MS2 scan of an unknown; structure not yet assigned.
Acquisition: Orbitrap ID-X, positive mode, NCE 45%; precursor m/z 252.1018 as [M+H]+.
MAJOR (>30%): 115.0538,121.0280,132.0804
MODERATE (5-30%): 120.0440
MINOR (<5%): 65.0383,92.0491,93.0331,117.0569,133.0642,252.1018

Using [M+H]+, the arithmetic 252.1018 - 1.0073 gives 251.0945 Da for M.
Tolerance 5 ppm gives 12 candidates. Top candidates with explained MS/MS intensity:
C16H13NO2 -0.4 ppm, 100%
C7H15FN5O2P -0.9 ppm, 68%
C6H11F2N7O2 +1.2 ppm, 100%
C13H14FNO3 -5.0 ppm, 100%
Parsimony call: C16H13NO2 (-0.4 ppm, RDBE 11) beats C6H11F2N7O2, which covers the fragments equally but needs more heteroatom kinds.
Peak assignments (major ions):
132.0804 C9H10N+, loss of C7H4O2
121.0280 C7H5O2+, loss of C9H9N
120.0440 C7H6NO+, loss of C9H8O
115.0538 C9H7+, loss of C7H7NO2
Match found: C16H13NO2 / Oc1ccccc1C1=NC2c3ccccc3CC2O1
Positional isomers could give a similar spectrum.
